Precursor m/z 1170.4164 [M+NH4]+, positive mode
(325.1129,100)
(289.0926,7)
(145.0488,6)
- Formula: C42H72O36
- Fragment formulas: 325.1129 C12H21O10+; 289.0926 C12H17O8+
- Likely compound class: Organic oxygen compounds / Organooxygen compounds
- Which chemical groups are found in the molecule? alcohol, glycoside
- Structure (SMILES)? OCC1OC(OC2(COC3(COC4(COC5(COC6(COC7(CO)OC(CO)C(O)C7O)OC(CO)C(O)C6O)OC(CO)C(O)C5O)OC(CO)C(O)C4O)OC(CO)C(O)C3O)OC(CO)C(O)C2O)C(O)C(O)C1O
- Name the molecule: 1-Kestoheptaose
- Instrument: Orbitrap ID-X
- Energy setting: 15% (normalized)
